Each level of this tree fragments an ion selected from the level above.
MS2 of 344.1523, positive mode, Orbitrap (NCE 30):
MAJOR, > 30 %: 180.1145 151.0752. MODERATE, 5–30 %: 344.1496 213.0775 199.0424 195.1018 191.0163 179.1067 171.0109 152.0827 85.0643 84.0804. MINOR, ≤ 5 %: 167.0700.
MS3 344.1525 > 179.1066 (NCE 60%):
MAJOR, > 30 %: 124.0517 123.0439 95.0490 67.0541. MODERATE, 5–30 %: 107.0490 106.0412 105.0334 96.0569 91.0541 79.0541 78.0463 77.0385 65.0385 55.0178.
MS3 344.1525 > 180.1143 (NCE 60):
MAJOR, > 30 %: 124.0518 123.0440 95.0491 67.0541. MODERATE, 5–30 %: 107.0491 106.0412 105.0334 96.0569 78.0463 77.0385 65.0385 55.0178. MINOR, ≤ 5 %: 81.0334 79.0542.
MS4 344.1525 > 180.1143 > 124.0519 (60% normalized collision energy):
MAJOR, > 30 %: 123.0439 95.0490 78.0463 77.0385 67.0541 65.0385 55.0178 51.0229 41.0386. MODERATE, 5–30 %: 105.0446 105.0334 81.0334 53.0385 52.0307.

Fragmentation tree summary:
C16H26NO5S+ -(C5H11NO3S)-> C11H15O2+
C16H26NO5S+ -(C5H10NO3S)-> C11H16O2+ -(C4H8)-> C7H8O2+
- Ion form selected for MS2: [M+H]+
- Proposed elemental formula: C16H25NO5S
- Structure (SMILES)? CCOc1cc(S(=O)(=O)NCC2CCCO2)c(OCC)cc1C
